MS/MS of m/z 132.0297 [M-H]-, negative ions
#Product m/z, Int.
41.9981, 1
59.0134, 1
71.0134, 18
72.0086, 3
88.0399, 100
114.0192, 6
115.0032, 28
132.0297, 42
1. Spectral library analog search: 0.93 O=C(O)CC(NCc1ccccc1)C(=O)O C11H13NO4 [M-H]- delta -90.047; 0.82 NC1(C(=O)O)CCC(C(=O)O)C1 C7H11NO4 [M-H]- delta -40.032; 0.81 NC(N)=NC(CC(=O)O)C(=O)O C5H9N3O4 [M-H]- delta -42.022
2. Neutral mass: 133.0375
3. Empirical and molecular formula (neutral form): C4H7NO4
4. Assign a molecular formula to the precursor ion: C4H6NO4-
5. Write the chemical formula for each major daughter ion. 115.0032 C4H3O4-, 88.0399 C3H6NO2-, 71.0134 C3H3O2-
6. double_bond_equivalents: 2
7. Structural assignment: NC(CC(=O)O)C(=O)O
8. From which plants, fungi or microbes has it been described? Caenorhabditis elegans, Homo sapiens, among others
9. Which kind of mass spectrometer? Orbitrap ID-X
10. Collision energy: merged NCE 20/30/60
